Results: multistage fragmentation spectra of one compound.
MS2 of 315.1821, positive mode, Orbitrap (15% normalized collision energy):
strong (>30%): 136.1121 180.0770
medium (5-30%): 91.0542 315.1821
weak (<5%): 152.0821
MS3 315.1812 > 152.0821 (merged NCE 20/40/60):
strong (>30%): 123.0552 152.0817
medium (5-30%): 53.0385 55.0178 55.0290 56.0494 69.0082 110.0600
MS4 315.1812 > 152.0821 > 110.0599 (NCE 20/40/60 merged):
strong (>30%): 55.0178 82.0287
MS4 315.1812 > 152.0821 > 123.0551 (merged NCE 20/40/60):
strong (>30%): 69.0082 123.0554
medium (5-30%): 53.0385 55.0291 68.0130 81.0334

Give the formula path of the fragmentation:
C17H23N4O2+ -(C10H13NO)-> C7H10N3O+ -(CH2N2)-> C6H8NO+
C17H23N4O2+ -(C10H13NO)-> C7H10N3O+ -(CH3N)-> C6H7N2O+
Adduct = [M+H]+
Formula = C17H22N4O2
Smiles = N(CC)(Cc1ccccc1)C(=O)Cn1c(N)nc(CC)cc1=O
